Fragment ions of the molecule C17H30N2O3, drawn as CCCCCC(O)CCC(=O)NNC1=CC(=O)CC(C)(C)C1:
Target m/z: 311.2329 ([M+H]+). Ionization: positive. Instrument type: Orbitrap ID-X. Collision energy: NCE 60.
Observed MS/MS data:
Ion m/z;RelativeIntensity [%]
83.0487;100
68.0126;70
69.0694;50
55.0539;48
155.1173;42
71.0851;20
140.1065;19
96.0803;16
